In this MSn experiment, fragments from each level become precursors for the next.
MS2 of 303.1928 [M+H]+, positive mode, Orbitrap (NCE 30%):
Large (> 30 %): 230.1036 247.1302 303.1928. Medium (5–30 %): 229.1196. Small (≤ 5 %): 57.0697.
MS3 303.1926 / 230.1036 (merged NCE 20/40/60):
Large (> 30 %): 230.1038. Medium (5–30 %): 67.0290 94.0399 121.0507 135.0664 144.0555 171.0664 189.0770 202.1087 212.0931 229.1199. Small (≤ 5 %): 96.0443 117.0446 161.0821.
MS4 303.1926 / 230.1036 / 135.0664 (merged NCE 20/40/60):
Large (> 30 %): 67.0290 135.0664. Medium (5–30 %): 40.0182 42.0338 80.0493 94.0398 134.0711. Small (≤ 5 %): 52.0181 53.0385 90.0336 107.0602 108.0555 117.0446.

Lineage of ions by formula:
C15H23N6O+, minus C4H11N gives C11H12N5O+, minus C5H5NO gives C6H7N4+
FORMULA: C15H22N6O
SMILES: Cc1nnc2c(N3CCC(C(=O)NC(C)(C)C)C3)nccn12
NAME: N-tert-butyl-1-{3-methyl-[1,2,4]triazolo[4,3-a]pyrazin-8-yl}pyrrolidine-3-carboxamide
